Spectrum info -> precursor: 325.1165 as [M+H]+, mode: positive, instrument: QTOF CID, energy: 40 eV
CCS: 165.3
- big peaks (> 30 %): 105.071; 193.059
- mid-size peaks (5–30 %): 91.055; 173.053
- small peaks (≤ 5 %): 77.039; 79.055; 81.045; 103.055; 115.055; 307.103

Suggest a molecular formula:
C16H15F3N2O2
Putative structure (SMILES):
O=C(CCc1ccccc1)Nc1cccn(CC(F)(F)F)c1=O
